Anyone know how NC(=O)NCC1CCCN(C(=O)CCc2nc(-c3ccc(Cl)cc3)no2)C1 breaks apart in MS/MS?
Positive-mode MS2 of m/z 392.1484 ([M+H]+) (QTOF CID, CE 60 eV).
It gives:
223.108(0.44)
207.033(0.17)
195.114(1.00)
167.119(0.32)
167.082(0.68)
165.023(0.09) C8H6ClN2+
164.026(0.24)
153.022(0.40)
141.103(0.90) C7H13N2O+
139.088(0.37) C7H11N2O+
124.076(0.47) C7H10NO+
113.036(0.09)
111.001(0.15) C6H4Cl+
98.097(0.30) C6H12N+
96.082(0.62) C6H10N+
96.046(0.32) C5H6NO+
82.030(0.19) C4H4NO+
81.071(0.80) C6H9+
79.055(0.33) C6H7+
77.040(0.11) C6H5+
